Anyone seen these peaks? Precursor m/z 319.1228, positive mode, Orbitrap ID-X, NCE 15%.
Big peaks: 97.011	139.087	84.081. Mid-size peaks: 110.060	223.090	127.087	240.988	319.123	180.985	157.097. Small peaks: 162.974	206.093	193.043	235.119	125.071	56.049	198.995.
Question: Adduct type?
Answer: [M+H]+
Question: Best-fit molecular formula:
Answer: C15H18N4O2S
Question: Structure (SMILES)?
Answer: C1CC(Oc2cnccn2)CCN1C(=O)NCc1cccs1
